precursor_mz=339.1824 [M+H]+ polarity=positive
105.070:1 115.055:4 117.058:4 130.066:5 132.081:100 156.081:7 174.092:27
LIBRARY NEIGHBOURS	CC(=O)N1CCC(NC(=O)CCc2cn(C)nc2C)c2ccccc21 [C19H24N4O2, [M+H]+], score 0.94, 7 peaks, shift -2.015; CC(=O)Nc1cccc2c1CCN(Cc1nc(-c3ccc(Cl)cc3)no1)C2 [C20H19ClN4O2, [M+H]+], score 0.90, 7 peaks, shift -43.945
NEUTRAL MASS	338.1743
FORMULA	C19H22N4O2
FRAGMENTS	174.092 C11H12NO+, 156.081 C11H10N+, 132.081 C9H10N+
SMILES	C#CCCC1(CCC(=O)NC2CCN(C(C)=O)c3ccccc32)N=N1
NAME	N-(1-acetyl-1,2,3,4-tetrahydroquinolin-4-yl)-3-[3-(but-3-yn-1-yl)-3H-diazirin-3-yl]propanamide
INSTRUMENT	Bruker timsTOF Pro 2
COLLISION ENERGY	40 eV
CCS	173.5
